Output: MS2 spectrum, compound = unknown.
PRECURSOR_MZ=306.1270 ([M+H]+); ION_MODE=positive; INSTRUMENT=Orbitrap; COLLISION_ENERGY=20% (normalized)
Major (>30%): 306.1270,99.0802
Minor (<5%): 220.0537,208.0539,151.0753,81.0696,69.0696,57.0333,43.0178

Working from [M+H]+: M = 306.1270 - 1.0073 = 305.1197 Da.
22 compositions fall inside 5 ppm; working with C15H19N3O2S (-0.2 ppm; RDBE 8).
Subformula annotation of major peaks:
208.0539 C9H10N3OS+, loss of C6H10O
99.0802 C6H11O+, loss of C9H9N3OS
81.0696 C6H9+, loss of C9H11N3O2S
69.0696 C5H9+, loss of C10H11N3O2S
Fragment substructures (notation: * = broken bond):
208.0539 *n1cc(NC(=O)Cc2cccs2)cn1
99.0802 *CC1CCOCC1
Annotation: O=C(Cc1cccs1)Nc1cnn(CC2CCOCC2)c1, C15H19N3O2S
